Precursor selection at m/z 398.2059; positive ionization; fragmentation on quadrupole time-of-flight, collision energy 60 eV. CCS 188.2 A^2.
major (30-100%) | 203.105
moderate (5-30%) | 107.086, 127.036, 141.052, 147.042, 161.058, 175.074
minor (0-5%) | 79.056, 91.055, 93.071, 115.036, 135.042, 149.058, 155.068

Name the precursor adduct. [M+H]+. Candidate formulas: C15H29F6N3S (0.0 ppm), C23H28FN3S (-0.4 ppm), C20H26F3N3O2 (+2.3 ppm), C15H27ClF3N7 (+4.4 ppm); 73 CHNOPSFCl formulas within 10 ppm. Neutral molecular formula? C20H26F3N3O2. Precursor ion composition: C20H27F3N3O2+. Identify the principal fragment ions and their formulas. 203.105 C11H14F3+; 175.074 C9H10F3+; 161.058 C8H8F3+; 149.058 C7H8F3+; 147.042 C7H6F3+. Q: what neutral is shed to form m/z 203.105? C9H13N3O2. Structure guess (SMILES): Cc1noc(C2CCCCN2C(=O)C23CC4CC(C2)CC(C(F)(F)F)(C4)C3)n1.
